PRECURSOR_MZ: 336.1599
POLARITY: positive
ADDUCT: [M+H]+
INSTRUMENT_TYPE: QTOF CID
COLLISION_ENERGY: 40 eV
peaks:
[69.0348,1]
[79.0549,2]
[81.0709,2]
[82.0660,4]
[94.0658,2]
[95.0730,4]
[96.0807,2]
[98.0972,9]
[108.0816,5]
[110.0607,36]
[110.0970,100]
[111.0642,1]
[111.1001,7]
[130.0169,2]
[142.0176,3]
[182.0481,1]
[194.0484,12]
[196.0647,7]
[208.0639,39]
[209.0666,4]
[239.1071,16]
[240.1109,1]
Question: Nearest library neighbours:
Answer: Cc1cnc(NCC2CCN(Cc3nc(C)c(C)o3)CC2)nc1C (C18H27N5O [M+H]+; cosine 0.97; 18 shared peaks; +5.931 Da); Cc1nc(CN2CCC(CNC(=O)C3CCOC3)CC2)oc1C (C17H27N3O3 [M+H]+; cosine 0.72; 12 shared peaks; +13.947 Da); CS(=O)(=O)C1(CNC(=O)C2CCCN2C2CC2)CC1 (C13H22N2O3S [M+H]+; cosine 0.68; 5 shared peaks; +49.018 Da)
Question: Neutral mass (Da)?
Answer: 335.1513
Question: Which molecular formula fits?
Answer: C16H22ClN5O
Question: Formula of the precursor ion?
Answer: C16H23ClN5O+
Question: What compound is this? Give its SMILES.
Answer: Cc1nc(CN2CCC(CNc3ncc(Cl)cn3)CC2)oc1C
Question: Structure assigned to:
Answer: 5-chloro-N-({1-[(4,5-dimethyl-1,3-oxazol-2-yl)methyl]piperidin-4-yl}methyl)pyrimidin-2-amine
